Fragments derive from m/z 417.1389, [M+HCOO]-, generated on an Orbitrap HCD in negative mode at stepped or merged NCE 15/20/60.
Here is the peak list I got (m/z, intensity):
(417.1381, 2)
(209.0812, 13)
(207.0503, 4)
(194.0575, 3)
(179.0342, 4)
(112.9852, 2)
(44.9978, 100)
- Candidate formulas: C14H21F5N4S (0.0 ppm), C14H24N6O2S2 (+1.3 ppm), C21H24O4S (+3.1 ppm), C17H24O9 (-3.6 ppm), C12H21N8O4P (-4.4 ppm); 53 CHNOPSFCl formulas within 5 ppm
- Deduce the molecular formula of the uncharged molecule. C17H24O9
- The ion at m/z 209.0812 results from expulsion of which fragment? C7H12O7
- Rings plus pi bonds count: 6
- What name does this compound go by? Syringin
- In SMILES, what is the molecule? COc1cc(C=CCO)cc(OC)c1OC1OC(CO)C(O)C(O)C1O
- Source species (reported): Eleutherococcus senticosus, Viscum album, Magnolia obovata and 79 more
